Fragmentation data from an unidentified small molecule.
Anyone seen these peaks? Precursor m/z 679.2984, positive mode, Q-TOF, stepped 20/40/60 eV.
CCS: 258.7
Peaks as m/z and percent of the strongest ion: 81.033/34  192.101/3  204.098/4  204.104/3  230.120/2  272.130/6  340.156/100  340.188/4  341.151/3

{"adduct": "[2M+H]+", "formula": "C20H21NO4", "smiles": "CCc1ccc(OCC(=O)N(Cc2ccco2)Cc2ccco2)cc1", "name": "2-(4-ethylphenoxy)-N,N-bis[(furan-2-yl)methyl]acetamide"}
